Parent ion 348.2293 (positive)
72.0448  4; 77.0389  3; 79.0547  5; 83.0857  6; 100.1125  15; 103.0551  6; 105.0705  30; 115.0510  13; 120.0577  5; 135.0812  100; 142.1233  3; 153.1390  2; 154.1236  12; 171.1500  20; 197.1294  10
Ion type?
[M+H]+
Assigned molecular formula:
C19H29N3O3
Annotated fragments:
171.1500 C9H19N2O+; 135.0812 C9H11O+; 105.0705 C8H9+
What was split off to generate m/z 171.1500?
C10H11NO2
In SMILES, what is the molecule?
COc1ccccc1C(C)NC(=O)NCCC(=O)NC1CCCCC1
What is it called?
N-cyclohexyl-3-({[1-(2-methoxyphenyl)ethyl]carbamoyl}amino)propanamide
MS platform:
Bruker timsTOF Pro 2
Collision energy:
40 eV
Collision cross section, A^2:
192.8
